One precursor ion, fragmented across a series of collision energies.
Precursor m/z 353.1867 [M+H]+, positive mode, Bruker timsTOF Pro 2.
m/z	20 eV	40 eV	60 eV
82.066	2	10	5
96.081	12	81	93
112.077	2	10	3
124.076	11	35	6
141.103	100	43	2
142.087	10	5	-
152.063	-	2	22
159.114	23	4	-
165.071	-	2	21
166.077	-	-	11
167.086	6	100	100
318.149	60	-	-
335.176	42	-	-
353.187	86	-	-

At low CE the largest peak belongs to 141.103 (C7H13N2O+); by high CE, 167.086 (C13H11+) is largest.
FRAGMENTS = 335.176 C21H23N2O2+, 318.149 C21H20NO2+, 167.086 C13H11+, 166.077 C13H10+, 165.071 C13H9+, 159.114 C7H15N2O2+, 152.063 C12H8+, 141.103 C7H13N2O+
FORMULA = C21H24N2O3
SMILES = NC(=O)CC1(O)CCCN(C(=O)Cc2ccc(-c3ccccc3)cc2)C1
NAME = 2-[1-(2-{[1,1'-biphenyl]-4-yl}acetyl)-3-hydroxypiperidin-3-yl]acetamide
